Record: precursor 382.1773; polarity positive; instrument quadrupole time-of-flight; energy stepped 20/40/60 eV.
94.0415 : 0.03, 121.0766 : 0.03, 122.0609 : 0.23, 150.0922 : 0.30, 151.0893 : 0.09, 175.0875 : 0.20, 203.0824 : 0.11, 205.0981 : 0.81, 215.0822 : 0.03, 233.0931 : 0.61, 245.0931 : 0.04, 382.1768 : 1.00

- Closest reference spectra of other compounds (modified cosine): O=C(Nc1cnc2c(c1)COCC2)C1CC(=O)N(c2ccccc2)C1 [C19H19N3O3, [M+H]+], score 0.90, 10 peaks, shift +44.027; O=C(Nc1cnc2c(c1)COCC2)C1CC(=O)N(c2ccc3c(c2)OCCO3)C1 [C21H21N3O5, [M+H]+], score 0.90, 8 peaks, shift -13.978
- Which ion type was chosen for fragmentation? [M+H]+
- Predicted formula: C21H23N3O4
- Structure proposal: CCOc1ccc(N2CC(C(=O)Nc3cnc4c(c3)COCC4)CC2=O)cc1
